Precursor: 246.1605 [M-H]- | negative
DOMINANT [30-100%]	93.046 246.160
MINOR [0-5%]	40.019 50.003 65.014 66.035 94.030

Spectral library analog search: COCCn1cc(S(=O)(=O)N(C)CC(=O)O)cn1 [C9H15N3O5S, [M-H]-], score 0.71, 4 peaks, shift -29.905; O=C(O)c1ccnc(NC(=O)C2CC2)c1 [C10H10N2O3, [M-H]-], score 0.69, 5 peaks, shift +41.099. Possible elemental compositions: C14H21N3O (-2.8 ppm), C7H18FN9 (+3.5 ppm). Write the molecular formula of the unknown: C14H21N3O. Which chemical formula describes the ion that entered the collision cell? C14H20N3O-. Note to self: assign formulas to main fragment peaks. 93.046 C5H5N2-; 66.035 C4H4N-. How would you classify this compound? Organonitrogen compounds / N-arylamides. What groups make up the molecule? amide, primary amine, pyridine. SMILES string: CC(N)C1CCC(C(=O)Nc2ccncc2)CC1. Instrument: Orbitrap ID-X, MSn scans merged into one pseudo-MS2. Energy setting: merged NCE 20/40/45/60.
